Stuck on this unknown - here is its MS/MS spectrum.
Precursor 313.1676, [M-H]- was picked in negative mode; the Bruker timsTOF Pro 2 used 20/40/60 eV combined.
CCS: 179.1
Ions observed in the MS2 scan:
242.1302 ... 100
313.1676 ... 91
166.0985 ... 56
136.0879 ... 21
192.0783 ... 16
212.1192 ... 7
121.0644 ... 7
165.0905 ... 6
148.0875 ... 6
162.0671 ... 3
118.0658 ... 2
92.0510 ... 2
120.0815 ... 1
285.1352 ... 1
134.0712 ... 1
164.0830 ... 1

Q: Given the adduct [M-H]-, what is the neutral mass? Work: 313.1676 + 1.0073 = 314.1749 Da.
Mass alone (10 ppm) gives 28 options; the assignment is C17H22N4O2, error +1.9 ppm, RDBE 9.
Peak-by-peak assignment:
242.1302 C14H16N3O-, loss of C3H5NO
192.0783 C9H10N3O2-, loss of C8H11N
166.0985 C8H12N3O-, loss of C9H9NO
148.0875 C8H10N3-, loss of C9H11NO2
136.0879 C7H10N3-, loss of C10H11NO2
Observed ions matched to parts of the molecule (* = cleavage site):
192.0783 *C(=O)Cc1nnc(C2CCOCC2)[nH]1
166.0985 *Cc1nnc(C2CCOCC2)[nH]1
Identity: N-ethyl-2-[5-(oxan-4-yl)-4H-1,2,4-triazol-3-yl]-N-phenylacetamide, C17H22N4O2, structure CCN(C(=O)Cc1nnc(C2CCOCC2)[nH]1)c1ccccc1.
